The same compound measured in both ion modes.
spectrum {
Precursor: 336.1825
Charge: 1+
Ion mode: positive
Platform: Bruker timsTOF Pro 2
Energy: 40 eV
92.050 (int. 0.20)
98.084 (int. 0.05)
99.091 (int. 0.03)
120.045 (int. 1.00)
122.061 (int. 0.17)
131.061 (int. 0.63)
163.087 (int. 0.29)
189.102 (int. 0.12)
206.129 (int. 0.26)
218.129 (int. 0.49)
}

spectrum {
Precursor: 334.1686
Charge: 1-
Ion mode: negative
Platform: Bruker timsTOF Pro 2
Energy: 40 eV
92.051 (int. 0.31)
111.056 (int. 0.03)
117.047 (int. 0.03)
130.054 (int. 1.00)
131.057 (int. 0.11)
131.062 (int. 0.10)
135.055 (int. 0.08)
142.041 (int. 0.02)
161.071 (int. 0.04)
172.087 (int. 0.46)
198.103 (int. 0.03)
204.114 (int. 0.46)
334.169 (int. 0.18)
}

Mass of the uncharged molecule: 335.1752 from 336.1825 as [M+H]+, 335.1759 from 334.1686 as [M-H]-.
Which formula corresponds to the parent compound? C19H21N5O. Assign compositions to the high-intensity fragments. from the [M+H]+ precursor, 218.129 C12H16N3O+; 206.129 C11H16N3O+; 163.087 C9H11N2O+; 131.061 C8H7N2+; 120.045 C7H6NO+. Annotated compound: 2-{[4-(5-methylpyridine-3-carbonyl)piperazin-1-yl]methyl}-1H-1,3-benzodiazole. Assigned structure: Cc1cncc(C(=O)N2CCN(Cc3nc4ccccc4[nH]3)CC2)c1.
